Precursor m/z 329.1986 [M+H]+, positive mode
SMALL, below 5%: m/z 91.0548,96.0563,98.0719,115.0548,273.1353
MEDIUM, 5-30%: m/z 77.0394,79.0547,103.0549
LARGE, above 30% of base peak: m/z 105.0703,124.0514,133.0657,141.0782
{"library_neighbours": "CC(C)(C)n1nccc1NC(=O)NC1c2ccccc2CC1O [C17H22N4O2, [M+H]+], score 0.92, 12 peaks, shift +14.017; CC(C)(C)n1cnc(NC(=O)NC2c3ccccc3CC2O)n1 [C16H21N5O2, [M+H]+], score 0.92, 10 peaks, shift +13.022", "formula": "C18H24N4O2", "fragments": "141.0782 C5H9N4O+; 133.0657 C9H9O+; 124.0514 C5H6N3O+; 105.0703 C8H9+; 103.0549 C8H7+; 98.0719 C4H8N3+; 79.0547 C6H7+; 77.0394 C6H5+", "smiles": "Cc1cc(NC(=O)NC2CCOc3ccccc32)n(C(C)(C)C)n1", "instrument": "Bruker timsTOF Pro 2", "collision_energy": "stepped 20/40/60 eV"}
